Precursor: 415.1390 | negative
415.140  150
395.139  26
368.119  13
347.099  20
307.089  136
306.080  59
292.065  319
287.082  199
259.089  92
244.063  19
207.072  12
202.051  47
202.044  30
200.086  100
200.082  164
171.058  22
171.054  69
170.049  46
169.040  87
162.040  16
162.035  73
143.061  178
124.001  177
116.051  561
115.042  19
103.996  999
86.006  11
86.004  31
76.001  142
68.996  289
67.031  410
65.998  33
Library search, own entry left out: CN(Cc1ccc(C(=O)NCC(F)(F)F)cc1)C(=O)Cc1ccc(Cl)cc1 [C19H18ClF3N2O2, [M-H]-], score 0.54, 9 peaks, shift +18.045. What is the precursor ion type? [M-H]-. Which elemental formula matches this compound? C21H19F3N4O2. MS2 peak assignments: 287.082 C18H11N2O2-; 143.061 C9H7N2-; 116.051 C8H6N-; 103.996 C3F2NO-; 68.996 CF3-. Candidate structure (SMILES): CN(Cc1ccc(C(=O)NCC(F)(F)F)cc1)C(=O)c1ccccc1-n1cccn1. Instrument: Bruker timsTOF Pro 2. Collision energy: 40 eV. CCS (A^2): 203.6.
